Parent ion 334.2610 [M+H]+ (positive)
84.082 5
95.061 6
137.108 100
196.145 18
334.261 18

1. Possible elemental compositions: C16H36N3O2P (-2.4 ppm), C18H31N5O (+2.6 ppm), C15H35N5OS (-7.5 ppm); 7 CHNOPSFCl formulas within 10 ppm
2. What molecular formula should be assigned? C18H31N5O
3. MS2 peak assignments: 196.145 C10H18N3O+; 137.108 C8H13N2+; 95.061 C5H7N2+; 84.082 C5H10N+
4. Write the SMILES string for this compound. Cc1nn(C(C)C)cc1CN1CCN(C(=O)C2CCCN2C)CC1
5. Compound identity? 1-{[3-methyl-1-(propan-2-yl)-1H-pyrazol-4-yl]methyl}-4-(1-methylpyrrolidine-2-carbonyl)piperazine
6. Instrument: Bruker timsTOF Pro 2
7. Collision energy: 20 eV
8. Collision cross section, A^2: 195.8
